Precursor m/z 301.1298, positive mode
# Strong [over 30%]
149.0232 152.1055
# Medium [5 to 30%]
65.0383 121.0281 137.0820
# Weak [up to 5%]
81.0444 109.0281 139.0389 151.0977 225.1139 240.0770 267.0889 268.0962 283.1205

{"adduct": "[M+H]+", "neutral_mass": "300.1222", "candidate_formulas": "C15H16N4O3 (+0.9 ppm), C8H22ClN6O2P (-1.7 ppm), C13H21N2O4P (-4.6 ppm); 17 CHNOPSFCl formulas within 5 ppm", "formula": "C15H16N4O3", "smiles": "CN(C)c1nccc(CNC(=O)c2ccc3c(c2)OCO3)n1", "instrument": "Orbitrap ID-X", "collision_energy": "NCE 60%"}
